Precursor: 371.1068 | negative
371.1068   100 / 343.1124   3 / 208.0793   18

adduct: [M-H]-
neutral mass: 372.1144
formula: C19H20N2O4S
precursor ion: C19H19N2O4S-
fragments: 208.0793 C11H14NOS-
name: N5-(2H-1,3-BENZODIOXOL-5-YL)-N2,N2-DIMETHYL-4,5,6,7-TETRAHYDRO-1-BENZOTHIOPHENE-2,5-DICARBOXAMIDE
smiles: CN(C)C(=O)c1cc2c(s1)CCC(C(=O)Nc1ccc3c(c1)OCO3)C2
instrument: Orbitrap ID-X
collision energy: 20% (normalized)
